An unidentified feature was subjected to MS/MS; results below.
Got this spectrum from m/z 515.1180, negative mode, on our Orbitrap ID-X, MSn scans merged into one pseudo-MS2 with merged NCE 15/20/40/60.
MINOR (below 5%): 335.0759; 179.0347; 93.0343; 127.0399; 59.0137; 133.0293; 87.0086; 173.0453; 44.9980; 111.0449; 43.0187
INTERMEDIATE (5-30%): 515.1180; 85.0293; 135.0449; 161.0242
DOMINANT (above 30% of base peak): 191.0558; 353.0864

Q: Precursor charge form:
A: [M-H]-
Q: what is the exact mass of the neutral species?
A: 516.1268
Q: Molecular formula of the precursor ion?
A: C25H23O12-
Q: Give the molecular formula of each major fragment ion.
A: 353.0864 C16H17O9-; 191.0558 C7H11O6-; 161.0242 C9H5O3-; 135.0449 C8H7O2-; 85.0293 C4H5O2-
Q: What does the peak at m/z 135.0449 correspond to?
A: C8H7O2-
Q: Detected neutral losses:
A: C9H6O3 (a caffeoyl unit) to 353.0864
Q: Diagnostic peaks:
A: 191.0558 = quinate; 179.0347 = caffeate; 59.0137 = acetate or sugar cross-ring ion
Q: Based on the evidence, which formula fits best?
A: C25H24O12
Q: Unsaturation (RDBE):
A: 14
Q: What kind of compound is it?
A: Organooxygen compounds / Alcohols and polyols
Q: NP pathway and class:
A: Shikimates and Phenylpropanoids / Phenylpropanoids (C6-C3)
Q: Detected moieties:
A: carboxylic acid, ester, phenol, alcohol, benzene ring
Q: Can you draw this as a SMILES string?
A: O=C(C=Cc1ccc(O)c(O)c1)OC1CC(OC(=O)C=Cc2ccc(O)c(O)c2)(C(=O)O)CC(O)C1O
Q: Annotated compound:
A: Cynarin
